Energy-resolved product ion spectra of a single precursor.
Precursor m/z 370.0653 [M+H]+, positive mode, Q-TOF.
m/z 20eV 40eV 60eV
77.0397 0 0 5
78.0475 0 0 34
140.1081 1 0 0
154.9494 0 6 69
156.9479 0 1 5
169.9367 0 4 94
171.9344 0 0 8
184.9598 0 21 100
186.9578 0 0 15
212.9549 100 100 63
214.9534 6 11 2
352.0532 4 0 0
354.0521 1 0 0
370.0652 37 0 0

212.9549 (C8H6BrO2+) rules the low-energy spectrum, and 184.9598 (C7H6BrO+) rules the high-energy one.
Formula: C16H20BrNO4
Smiles: COc1ccc(Br)c(C(=O)N2CCCC(CCC(=O)O)C2)c1
